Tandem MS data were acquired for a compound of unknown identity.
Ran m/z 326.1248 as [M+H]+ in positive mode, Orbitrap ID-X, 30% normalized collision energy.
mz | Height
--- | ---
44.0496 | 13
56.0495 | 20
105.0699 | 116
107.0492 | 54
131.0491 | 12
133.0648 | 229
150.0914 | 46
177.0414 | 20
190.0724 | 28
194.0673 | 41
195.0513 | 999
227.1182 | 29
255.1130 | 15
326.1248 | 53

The [M+H]+ assignment implies a neutral mass of 326.1248 - 1.0073 = 325.1175 Da.
Only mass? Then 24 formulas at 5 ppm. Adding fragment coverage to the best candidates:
C16H15N5O3 +0.1 ppm, 100%
C12H19F3N3O2P +2.5 ppm, 98%
C11H16ClN9O +2.7 ppm, 98%
C11H18F3N5OS -2.7 ppm, 98%
C13H16FN5O4 -3.4 ppm, 100%
Fragment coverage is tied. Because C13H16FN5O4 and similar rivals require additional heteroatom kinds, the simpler C16H15N5O3 is chosen (+0.1 ppm; RDBE 12).
Fragment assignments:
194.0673 C7H8N5O2+, loss of C9H8O
150.0914 C9H12NO+, loss of C7H4N4O2
133.0648 C9H9O+, loss of C7H7N5O2
107.0492 C7H7O+, loss of C9H9N5O2
105.0699 C8H9+, loss of C8H7N5O3
Substructures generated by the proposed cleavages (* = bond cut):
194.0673 *N(*)C(=O)c1[nH]nc2c(=O)n(C)cnc12
150.0914 *N1CC(Oc2ccccc2)C1
133.0648 *CC(C*)Oc1ccccc1
107.0492 *C(*)Oc1ccccc1
Solution: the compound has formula C16H15N5O3 and SMILES Cn1cnc2c(C(=O)N3CC(Oc4ccccc4)C3)[nH]nc2c1=O.
